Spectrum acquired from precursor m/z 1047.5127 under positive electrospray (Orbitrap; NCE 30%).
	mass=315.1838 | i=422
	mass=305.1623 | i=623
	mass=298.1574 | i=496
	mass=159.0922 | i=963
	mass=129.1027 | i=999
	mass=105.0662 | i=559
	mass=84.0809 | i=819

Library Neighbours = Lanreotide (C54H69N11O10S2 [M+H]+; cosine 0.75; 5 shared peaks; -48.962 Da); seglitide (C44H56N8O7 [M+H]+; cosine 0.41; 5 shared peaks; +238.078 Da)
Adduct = [M+H]+
Neutral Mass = 1046.5014
Formula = C58H66N10O9
Diagnostic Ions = 159.0922 = tryptophan immonium
Class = Carboxylic acids and derivatives / Amino acids, peptides, and analogues
Smiles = NCCCCC1NC(=O)C(Cc2c[nH]c3ccccc23)NC(=O)C(c2ccccc2)NC(=O)C2CC(OC(=O)NCCN)CN2C(=O)C(Cc2ccccc2)NC(=O)C(Cc2ccc(OCc3ccccc3)cc2)NC1=O
Name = Pasireotide
